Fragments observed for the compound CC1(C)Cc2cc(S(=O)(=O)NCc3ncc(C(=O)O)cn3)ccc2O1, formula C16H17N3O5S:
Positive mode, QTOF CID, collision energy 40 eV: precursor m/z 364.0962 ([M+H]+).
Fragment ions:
large [> 30 %]: [147.082 [C10H11O+], 163.076, 211.044 [C10H11O3S+]]
medium [5–30 %]: [91.055 [C7H7+], 117.071 [C9H9+], 119.087 [C9H11+], 175.088]
small [≤ 5 %]: [107.050 [C7H7O+], 121.065, 132.057, 135.082 [C9H11O+], 145.065 [C10H9O+], 152.046 [C6H6N3O2+]]
Ion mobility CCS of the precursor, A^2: 191.6
